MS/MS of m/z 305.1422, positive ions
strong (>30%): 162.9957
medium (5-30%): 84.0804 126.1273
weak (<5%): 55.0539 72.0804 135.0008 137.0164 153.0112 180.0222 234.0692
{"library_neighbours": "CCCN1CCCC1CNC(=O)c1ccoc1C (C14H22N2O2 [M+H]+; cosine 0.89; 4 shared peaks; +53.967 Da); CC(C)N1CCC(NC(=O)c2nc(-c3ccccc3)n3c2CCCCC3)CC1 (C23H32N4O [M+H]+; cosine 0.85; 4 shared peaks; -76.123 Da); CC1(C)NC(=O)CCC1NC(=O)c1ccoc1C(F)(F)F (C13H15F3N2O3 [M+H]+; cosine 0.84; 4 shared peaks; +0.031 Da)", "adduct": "[M+H]+", "candidate_formulas": "C12H18F2N4O3 (+0.7 ppm), C10H20F4N4S (+1.5 ppm), C15H20N4OS (-2.8 ppm), C10H23F2N2O4P (-4.7 ppm); 17 CHNOPSFCl formulas within 5 ppm", "formula": "C15H20N4OS", "fragments": "162.9957 C7H3N2OS+, 135.0008 C6H3N2S+, 126.1273 C8H16N+, 84.0804 C5H10N+, 55.0539 C4H7+", "rdbe": "8", "smiles": "O=C(NCCCCN1CCCC1)c1ccc2nsnc2c1", "instrument": "Orbitrap ID-X", "collision_energy": "NCE 60"}
